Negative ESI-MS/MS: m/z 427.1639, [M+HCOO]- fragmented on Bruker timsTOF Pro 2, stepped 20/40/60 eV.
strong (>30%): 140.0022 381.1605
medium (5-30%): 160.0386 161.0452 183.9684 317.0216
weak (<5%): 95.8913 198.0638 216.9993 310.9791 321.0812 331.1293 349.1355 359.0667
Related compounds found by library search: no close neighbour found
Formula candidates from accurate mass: C19H27ClN2O4 (-0.6 ppm), C16H30O8S (-1.2 ppm), C12H24ClFN8O3 (+3.4 ppm); 91 CHNOPSFCl formulas within 10 ppm
Molecular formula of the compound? C19H27ClN2O4
Deduce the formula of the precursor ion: C20H28ClN2O6-
What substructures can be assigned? methoxy; urea; benzene ring; morpholine; aryl chloride
Structural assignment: COc1ccc(CCNC(=O)N2CC(C)OC3(CCOCC3)C2)c(Cl)c1
